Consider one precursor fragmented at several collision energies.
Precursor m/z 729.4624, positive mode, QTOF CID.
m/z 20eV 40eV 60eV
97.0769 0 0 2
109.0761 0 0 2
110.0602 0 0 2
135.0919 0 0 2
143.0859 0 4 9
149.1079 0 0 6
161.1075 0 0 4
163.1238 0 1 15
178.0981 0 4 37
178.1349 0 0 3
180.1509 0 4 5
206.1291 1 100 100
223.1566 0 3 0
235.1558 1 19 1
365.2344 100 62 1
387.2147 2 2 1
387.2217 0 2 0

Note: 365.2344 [C22H29N4O+] is the top peak at low CE, replaced by 206.1291 [C11H16N3O+] once the energy is high.
Identify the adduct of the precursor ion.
[2M+H]+
Note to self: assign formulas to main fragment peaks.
365.2344 C22H29N4O+; 235.1558 C12H19N4O+; 206.1291 C11H16N3O+; 178.0981 C9H12N3O+; 163.1238 C10H15N2+
Molecular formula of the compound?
C22H28N4O
Propose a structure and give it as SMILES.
CCn1cc(C2CCN(C(=O)NC3C4CCc5ccccc5C43)CC2)cn1
Name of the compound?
N-{1H,1aH,2H,3H,7bH-cyclopropa[a]naphthalen-1-yl}-4-(1-ethyl-1H-pyrazol-4-yl)piperidine-1-carboxamide
